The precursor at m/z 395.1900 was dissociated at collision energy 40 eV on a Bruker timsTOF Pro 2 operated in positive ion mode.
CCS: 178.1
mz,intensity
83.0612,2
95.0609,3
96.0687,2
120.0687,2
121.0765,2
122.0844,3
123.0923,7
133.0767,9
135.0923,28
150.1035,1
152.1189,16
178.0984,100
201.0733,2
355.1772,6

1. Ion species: [M+H]+
2. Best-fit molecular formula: C19H24F2N4O3
3. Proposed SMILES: COc1ccc(CCNC(=O)N2CCC(c3nccn3C)C2)cc1OC(F)F
